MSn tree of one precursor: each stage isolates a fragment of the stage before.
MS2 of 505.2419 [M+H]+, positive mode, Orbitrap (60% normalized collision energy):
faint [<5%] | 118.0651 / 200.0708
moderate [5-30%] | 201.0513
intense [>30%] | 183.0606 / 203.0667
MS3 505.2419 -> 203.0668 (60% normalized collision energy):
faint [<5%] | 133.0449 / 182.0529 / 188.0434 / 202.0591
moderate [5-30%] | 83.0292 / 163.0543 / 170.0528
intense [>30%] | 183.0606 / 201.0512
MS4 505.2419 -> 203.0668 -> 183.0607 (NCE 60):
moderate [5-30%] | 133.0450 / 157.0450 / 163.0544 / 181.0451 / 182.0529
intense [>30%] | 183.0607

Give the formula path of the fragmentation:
C29H31F2N4O2+ -(C16H22N4O2)-> C13H9F2+ -(FH)-> C13H8F+
1. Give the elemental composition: C29H30F2N4O2
2. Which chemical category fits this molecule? Benzene and substituted derivatives / Diphenylmethanes
3. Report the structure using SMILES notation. NC(CC(=O)N1CCN(C(c2ccc(F)cc2)c2ccc(F)cc2)CC1)C(=O)N1Cc2ccccc2C1
4. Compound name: 1G244
